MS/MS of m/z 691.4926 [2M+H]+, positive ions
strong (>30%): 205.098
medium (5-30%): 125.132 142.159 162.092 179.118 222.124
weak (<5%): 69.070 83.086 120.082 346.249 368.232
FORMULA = C20H31N3O2
FRAGMENTS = 222.124 C11H16N3O2+; 205.098 C11H13N2O2+; 162.092 C10H12NO+; 142.159 C9H20N+; 125.132 C9H17+
SMILES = CC(=O)Nc1ccc(CCNC(=O)NC2CCC(C)(C)CC2C)cc1
INSTRUMENT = Bruker timsTOF Pro 2
COLLISION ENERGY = 60 eV
CCS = 268.1
